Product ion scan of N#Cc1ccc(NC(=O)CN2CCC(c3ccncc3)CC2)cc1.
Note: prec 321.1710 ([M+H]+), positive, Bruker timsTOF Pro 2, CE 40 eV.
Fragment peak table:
175.1236: 1.000 [C11H15N2+]
80.0498: 0.355 [C5H6N+]
132.0816: 0.302 [C9H10N+]
130.0656: 0.217 [C9H8N+]
94.0655: 0.150 [C6H8N+]
70.0652: 0.136 [C4H8N+]
240.1132: 0.117 [C14H14N3O+]
120.0816: 0.085 [C8H10N+]
146.0972: 0.085 [C10H12N+]
117.0578: 0.080 [C8H7N+]
238.0973: 0.075
96.0813: 0.074 [C6H10N+]
131.0608: 0.071 [C8H7N2+]
160.1004: 0.051 [C10H12N2+]
162.1147: 0.038 [C10H14N2+]
82.0655: 0.034 [C5H8N+]
Ion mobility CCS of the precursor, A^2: 190.8
